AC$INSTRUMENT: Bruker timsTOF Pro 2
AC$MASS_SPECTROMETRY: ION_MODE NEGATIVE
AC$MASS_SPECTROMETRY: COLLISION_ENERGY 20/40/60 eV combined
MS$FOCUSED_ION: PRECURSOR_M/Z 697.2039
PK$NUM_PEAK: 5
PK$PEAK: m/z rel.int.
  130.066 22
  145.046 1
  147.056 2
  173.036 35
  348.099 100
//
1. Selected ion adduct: [2M-H]-
2. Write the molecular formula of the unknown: C19H15N3O4
3. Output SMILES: O=C(NC1(C(=O)O)Cc2ccccc2C1)c1n[nH]c(=O)c2ccccc12
